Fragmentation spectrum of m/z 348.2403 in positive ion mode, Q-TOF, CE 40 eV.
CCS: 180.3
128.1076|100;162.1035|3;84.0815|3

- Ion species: [M+H]+
- So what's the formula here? C18H29N5O2
- Give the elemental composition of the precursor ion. C18H30N5O2+
- Annotated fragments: 162.1035 C9H12N3+, 128.1076 C7H14NO+
- What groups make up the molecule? amide; tertiary amine; piperidine; morpholine
- Resolved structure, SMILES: CN(C(=O)C(C)(C)N1CCOCC1)C1CCCN(c2cccnn2)C1
